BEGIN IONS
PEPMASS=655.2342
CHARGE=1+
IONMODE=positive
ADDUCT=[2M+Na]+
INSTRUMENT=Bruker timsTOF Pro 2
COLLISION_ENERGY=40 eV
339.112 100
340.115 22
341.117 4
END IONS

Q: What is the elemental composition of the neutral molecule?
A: C17H17FN2O3
Q: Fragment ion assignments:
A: 339.112 C17H17FN2NaO3+
